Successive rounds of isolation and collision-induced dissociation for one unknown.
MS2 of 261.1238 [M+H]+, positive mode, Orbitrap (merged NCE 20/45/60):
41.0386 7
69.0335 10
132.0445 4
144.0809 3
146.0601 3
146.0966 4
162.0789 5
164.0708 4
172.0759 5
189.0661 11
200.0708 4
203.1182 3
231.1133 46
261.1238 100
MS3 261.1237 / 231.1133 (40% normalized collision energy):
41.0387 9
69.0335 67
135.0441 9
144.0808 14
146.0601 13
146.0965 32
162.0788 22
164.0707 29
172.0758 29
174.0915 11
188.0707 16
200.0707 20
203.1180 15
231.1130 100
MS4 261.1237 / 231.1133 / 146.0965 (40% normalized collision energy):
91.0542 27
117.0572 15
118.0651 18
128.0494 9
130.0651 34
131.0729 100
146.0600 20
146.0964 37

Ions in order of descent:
C14H17N2O3+, minus CH2O gives C13H15N2O2+, minus C3H3NO2 gives C10H12N+
Empirical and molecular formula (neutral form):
C14H16N2O3
Best-matching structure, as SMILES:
CN1Cc2c(NC(=O)C3(C)COC3)cccc2C1=O
Putative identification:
3-methyl-N-(2-methyl-1-oxo-2,3-dihydro-1H-isoindol-4-yl)oxetane-3-carboxamide
